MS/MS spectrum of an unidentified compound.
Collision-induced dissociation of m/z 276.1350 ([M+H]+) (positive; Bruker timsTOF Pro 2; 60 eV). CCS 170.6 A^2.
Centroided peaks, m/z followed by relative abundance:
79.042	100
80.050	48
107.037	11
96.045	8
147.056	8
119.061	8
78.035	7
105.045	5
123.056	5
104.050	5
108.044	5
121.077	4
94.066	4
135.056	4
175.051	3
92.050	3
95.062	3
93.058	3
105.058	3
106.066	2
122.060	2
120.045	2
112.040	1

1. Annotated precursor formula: C14H18N3O3+
2. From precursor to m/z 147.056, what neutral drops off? C6H11NO2
3. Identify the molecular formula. C14H17N3O3
4. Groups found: amide; imide; pyridine
5. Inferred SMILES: CCCN(C(=O)c1ccncc1)C1CC(=O)N(C)C1=O
